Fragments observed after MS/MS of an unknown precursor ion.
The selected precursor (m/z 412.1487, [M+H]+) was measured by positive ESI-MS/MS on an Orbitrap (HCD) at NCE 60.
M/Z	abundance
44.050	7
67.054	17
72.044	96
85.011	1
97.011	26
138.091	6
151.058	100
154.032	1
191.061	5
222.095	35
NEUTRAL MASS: 411.1417
PRECURSOR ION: C22H23FN3O2S+
FRAGMENTS: 222.095 C12H16NOS+, 151.058 C9H11S+, 97.011 C5H5S+, 72.044 C3H6NO+, 67.054 C5H7+
FORMULA: C22H22FN3O2S
RDBE: 13
GROUPS: amide, benzene ring, thiophene, aryl fluoride
SMILES: O=C(NCCOc1ccc(-c2ccc(F)cc2)nn1)C1(c2cccs2)CCCC1
